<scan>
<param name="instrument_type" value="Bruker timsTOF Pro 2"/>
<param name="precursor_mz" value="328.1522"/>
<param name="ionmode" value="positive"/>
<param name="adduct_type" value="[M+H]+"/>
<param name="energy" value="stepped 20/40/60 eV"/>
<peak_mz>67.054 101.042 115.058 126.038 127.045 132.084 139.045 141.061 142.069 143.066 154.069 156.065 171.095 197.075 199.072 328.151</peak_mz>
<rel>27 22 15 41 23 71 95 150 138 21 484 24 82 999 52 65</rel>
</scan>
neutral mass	327.1439
fragments	197.075 C9H13N2OS+; 154.069 C8H12NS+; 141.061 C7H11NS+
formula	C15H25N3OS2
groups	urea, thioether, thiazole
smiles	c1(C)sc(CCNC(=O)NC2CCC(SC)C2)nc1CC
